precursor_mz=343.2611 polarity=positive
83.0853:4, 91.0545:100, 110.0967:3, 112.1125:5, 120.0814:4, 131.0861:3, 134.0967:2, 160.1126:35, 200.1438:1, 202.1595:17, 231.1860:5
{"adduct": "[M+H]+", "formula": "C19H30N6", "fragments": "202.1595 C14H20N+, 160.1126 C11H14N+, 91.0545 C7H7+", "diagnostic_ions": "91.0545 = benzyl/tropylium", "groups": "secondary amine; tertiary amine; benzene ring; piperidine", "smiles": "CC1CN(Cc2ccccc2)CC(C)C1NCc1nnnn1C(C)C", "instrument": "Bruker timsTOF Pro 2", "collision_energy": "40 eV", "ccs": "184.3"}
